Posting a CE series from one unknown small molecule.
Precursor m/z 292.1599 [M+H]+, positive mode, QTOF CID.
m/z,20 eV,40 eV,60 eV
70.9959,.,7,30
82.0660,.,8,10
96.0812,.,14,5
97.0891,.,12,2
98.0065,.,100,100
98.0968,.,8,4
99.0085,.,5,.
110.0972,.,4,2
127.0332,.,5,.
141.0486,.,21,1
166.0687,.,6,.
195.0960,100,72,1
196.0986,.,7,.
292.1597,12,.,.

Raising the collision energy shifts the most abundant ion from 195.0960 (C10H15N2S+) to 98.0065 (C4H4NS+).
Peak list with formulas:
195.0960 C10H15N2S+; 141.0486 C6H9N2S+; 98.0065 C4H4NS+; 97.0891 C6H11N+; 96.0812 C6H10N+
Molecular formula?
C14H21N5S
What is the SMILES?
Cc1nc(C)n(CC2CCCCN2Cc2cscn2)n1
